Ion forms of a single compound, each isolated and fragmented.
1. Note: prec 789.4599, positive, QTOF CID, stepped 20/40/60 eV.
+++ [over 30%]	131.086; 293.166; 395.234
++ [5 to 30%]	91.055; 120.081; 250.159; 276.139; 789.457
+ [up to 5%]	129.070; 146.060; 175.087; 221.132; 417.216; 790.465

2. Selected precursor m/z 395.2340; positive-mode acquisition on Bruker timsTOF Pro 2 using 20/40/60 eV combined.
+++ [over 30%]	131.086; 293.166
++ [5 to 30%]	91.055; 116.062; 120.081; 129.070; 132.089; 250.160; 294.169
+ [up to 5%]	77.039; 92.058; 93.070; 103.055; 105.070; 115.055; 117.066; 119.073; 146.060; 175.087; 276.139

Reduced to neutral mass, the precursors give 394.2263 from 789.4599 as [2M+H]+; 394.2267 from 395.2340 as [M+H]+.
{"formula": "C24H30N2O3", "fragments": "from the [M+H]+ precursor, 293.166 C19H21N2O+; 131.086 C10H11+; 120.081 C8H10N+; 116.062 C9H8+; 91.055 C7H7+", "smiles": "C(OC1CCOCC1)c1ccc(CNC(=O)NCc2ccc(C3CC3)cc2)cc1", "name": "1-[(4-cyclopropylphenyl)methyl]-3-({4-[(oxan-4-yloxy)methyl]phenyl}methyl)urea"}
